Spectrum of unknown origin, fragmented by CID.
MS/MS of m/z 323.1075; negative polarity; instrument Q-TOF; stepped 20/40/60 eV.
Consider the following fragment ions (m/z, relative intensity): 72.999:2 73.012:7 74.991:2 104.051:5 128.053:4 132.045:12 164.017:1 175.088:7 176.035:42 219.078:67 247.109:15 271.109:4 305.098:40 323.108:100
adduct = [M-H]-
formula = C15H20N2O4S
smiles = CC1CN(C(=O)NCc2cccc(C(=O)O)c2)CCS(=O)C1
